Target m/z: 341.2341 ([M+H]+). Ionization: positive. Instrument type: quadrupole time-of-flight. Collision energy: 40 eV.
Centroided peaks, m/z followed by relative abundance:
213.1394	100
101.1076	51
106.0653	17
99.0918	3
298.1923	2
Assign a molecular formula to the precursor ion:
C20H29N4O+
Lost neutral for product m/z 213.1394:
C6H12N2O
Which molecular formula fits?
C20H28N4O
What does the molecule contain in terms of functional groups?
amide, tertiary amine, aniline nitrogen, nitrile, benzene ring, piperazine
What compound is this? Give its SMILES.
CN1CCN(C(=O)Cc2ccc(NC3CCCC(C#N)C3)cc2)CC1
